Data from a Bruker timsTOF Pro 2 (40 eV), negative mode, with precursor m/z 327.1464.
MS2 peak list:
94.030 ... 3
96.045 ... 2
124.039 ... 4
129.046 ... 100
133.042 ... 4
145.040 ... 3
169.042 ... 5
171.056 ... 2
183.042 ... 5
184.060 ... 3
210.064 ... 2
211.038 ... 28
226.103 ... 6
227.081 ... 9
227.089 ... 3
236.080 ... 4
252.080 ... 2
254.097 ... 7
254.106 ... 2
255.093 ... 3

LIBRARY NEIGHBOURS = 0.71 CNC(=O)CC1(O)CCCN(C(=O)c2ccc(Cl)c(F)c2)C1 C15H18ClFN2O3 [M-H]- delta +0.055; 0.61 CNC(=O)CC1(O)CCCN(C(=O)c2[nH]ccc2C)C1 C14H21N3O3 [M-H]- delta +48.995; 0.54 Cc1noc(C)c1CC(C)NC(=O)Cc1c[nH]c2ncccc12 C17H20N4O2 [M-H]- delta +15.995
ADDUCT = [M-H]-
NEUTRAL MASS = 328.1535
FORMULA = C17H20N4O3
FRAGMENTS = 227.081 C13H11N2O2-; 169.042 C10H5N2O-; 129.046 C8H5N2-; 124.039 C6H6NO2-; 94.030 C5H4NO-
SMILES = CNC(=O)CC1(O)CCCN(C(=O)c2ccnc3ccncc23)C1
